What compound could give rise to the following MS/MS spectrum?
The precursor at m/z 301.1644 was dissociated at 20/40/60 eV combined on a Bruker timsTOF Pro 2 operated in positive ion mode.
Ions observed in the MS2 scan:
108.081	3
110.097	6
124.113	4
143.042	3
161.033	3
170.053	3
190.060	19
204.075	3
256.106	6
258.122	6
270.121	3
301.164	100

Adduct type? [M+H]+. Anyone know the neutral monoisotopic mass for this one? 300.1562. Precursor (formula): C14H20F3N4+. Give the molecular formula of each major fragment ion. 258.122 C12H15F3N3+, 190.060 C7H7F3N3+, 110.097 C7H12N+. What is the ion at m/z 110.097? C7H12N+. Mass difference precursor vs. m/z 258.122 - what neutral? C2H5N. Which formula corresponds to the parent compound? C14H19F3N4. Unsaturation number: 6. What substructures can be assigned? tertiary amine; aniline nitrogen; piperidine; pyrrolidine; pyrimidine; trifluoromethyl. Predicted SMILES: Cc1cc(C(F)(F)F)nc(N2CC3CCN(C)CC3C2)n1.
